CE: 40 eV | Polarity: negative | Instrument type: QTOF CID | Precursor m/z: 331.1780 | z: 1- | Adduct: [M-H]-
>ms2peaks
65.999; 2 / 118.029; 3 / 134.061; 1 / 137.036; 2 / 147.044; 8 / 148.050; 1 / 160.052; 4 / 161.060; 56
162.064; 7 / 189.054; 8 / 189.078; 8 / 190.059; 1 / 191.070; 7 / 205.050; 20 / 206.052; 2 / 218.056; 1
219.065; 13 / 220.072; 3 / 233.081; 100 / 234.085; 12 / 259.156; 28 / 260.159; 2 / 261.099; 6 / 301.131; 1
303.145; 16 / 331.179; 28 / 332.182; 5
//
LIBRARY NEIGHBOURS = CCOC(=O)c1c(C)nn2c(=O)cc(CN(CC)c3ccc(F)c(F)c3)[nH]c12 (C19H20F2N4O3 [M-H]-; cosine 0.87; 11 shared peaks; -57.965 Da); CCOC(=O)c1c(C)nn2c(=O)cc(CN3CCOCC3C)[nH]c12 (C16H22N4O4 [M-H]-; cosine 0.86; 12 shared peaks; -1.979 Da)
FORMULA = C17H24N4O3
SMILES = CCOC(=O)c1c(C)nn2c(=O)cc(CN(C)C(C)C3CC3)[nH]c12
